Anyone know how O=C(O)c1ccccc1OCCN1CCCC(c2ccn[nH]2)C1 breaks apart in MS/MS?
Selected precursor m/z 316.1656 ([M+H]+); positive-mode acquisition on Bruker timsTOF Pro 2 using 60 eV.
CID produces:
80.0498 19 C5H6N+
81.0453 100 C4H5N2+
91.0544 7 C7H7+
93.0578 12 C6H7N+
94.0649 15 C6H8N+
95.0605 15 C5H7N2+
96.0811 52 C6H10N+
106.0651 6 C7H8N+
107.0617 26 C6H7N2+
108.0811 9 C7H10N+
119.0609 32 C7H7N2+
120.0680 18 C7H8N2+
121.0287 16 C7H5O2+
121.0761 9 C7H9N2+
133.0765 7 C8H9N2+
135.0924 27 C8H11N2+
CCS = 172.7
